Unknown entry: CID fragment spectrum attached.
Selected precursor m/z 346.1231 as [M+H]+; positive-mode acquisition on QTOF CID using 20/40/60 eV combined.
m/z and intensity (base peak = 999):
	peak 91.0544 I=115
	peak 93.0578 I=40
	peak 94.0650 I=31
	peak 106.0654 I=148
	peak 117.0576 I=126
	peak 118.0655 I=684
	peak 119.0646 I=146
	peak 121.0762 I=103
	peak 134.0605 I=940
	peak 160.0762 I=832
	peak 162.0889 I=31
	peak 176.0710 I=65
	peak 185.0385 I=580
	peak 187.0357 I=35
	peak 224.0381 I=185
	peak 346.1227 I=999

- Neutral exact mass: 345.1147
- Which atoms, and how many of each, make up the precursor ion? C17H20N3O3S+
- Top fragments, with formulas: 224.0381 C10H10NO3S+, 160.0762 C10H10NO+, 134.0605 C8H8NO+, 121.0762 C7H9N2+, 118.0655 C8H8N+, 117.0576 C8H7N+, 106.0654 C7H8N+, 91.0544 C7H7+
- Fragment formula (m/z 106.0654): C7H8N+
- Assign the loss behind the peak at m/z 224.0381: C7H10N2
- Is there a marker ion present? 91.0544 = benzyl/tropylium
- Which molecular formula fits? C17H19N3O3S
- Total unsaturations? 10
- Groups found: amide; sulfonamide; benzene ring; pyridine
- Deduced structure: c1c(S(=O)(=O)NCCc2ccccn2)ccc2c1CCN2C(C)=O
